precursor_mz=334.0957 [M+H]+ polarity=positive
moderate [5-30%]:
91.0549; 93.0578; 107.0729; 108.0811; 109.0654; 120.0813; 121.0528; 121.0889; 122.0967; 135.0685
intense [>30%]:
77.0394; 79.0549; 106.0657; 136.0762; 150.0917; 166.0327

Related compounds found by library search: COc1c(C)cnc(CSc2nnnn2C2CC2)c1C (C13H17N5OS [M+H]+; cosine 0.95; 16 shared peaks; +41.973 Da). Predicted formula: C12H14F3N5OS. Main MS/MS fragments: 150.0917 C9H12NO+, 136.0762 C8H10NO+, 106.0657 C7H8N+. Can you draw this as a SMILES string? COc1c(C)cnc(CSc2nnnn2CC(F)(F)F)c1C. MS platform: Bruker timsTOF Pro 2. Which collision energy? 60 eV. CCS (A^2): 170.4.
